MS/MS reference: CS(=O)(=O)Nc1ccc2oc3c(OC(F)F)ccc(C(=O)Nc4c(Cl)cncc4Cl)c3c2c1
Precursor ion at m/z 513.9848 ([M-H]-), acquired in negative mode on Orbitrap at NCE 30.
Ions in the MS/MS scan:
513.984  16 [C20H12Cl2F2N3O5S-]
478.007  100 [C20H11ClF2N3O5S-]
434.998  17
414.044  4
400.029  6 [C19H9ClF2N3O3-]
399.021  6 [C19H12ClN2O4S-]
76.969  10
